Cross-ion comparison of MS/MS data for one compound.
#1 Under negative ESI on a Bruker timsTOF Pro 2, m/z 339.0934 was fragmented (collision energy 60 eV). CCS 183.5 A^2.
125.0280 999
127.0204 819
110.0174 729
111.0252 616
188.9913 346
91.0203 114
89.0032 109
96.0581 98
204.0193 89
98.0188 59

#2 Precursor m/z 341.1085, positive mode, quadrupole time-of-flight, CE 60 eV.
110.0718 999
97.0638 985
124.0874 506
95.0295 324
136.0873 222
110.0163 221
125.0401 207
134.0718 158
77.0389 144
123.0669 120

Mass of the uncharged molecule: 340.1007 from 339.0934 as [M-H]-; 340.1012 from 341.1085 as [M+H]+.
{"formula": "C14H17FN4O3S", "fragments": "from the [M-H]- precursor, 111.0252 C6H4FO-; 89.0032 C6HO-", "smiles": "COc1cc(S(=O)(=O)NC2CCc3nc(C)nn3C2)ccc1F"}
